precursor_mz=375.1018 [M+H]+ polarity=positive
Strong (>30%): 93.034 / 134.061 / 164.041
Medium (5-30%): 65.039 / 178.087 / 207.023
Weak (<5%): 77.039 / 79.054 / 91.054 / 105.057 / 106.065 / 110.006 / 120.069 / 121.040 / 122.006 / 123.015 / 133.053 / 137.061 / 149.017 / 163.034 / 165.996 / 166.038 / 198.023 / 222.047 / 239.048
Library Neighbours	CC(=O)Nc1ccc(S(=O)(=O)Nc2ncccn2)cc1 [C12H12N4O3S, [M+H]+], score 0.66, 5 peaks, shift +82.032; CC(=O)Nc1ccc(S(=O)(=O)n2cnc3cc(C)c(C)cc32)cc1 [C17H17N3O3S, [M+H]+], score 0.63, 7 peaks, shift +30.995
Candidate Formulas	C18H18N2O5S (+2.4 ppm), C20H19ClO5 (+6.5 ppm), C9H17F3N8OS2 (+7.1 ppm); 145 CHNOPSFCl formulas within 10 ppm
Formula	C18H18N2O5S
Fragments	164.041 C8H8N2S+, 163.034 C8H7N2S+, 93.034 C6H5O+, 65.039 C5H5+
Groups	ester, alcohol, methoxy, benzene ring, thiophene, pyrimidine
Smiles	COC(=O)c1sc2nc(C)nc(Oc3ccc(OCCO)cc3)c2c1C
Instrument	Bruker timsTOF Pro 2
Collision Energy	60 eV
Ccs	194.9
